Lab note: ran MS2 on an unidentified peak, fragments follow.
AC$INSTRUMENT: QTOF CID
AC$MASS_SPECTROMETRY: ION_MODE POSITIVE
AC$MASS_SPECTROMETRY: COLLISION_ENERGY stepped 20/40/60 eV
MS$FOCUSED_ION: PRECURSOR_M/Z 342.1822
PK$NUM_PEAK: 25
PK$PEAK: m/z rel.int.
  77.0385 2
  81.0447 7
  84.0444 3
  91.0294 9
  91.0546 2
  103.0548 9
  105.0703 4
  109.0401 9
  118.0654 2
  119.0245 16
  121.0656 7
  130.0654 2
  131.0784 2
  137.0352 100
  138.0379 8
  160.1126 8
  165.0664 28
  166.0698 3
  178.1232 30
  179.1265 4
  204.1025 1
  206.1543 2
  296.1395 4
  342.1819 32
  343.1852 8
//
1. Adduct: [M+H]+
2. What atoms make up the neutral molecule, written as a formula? C19H23N3O3
3. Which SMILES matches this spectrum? CCOc1ncccc1NC(=O)N1CC(C)OC(c2ccccc2)C1
